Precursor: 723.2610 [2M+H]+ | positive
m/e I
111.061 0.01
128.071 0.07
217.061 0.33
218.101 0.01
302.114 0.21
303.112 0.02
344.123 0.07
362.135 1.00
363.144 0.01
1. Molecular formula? C17H19N3O6
2. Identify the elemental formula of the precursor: C34H39N6O12+
3. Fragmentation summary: 362.135 C17H20N3O6+, 344.123 C17H18N3O5+, 302.114 C15H16N3O4+, 217.061 C11H9N2O3+, 128.071 C6H10NO2+
4. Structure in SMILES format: CCn1c(=O)[nH]c2cc(C(=O)N3CCOC(CC(=O)O)C3)ccc2c1=O
5. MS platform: Bruker timsTOF Pro 2
6. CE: 40 eV
7. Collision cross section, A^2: 265.7
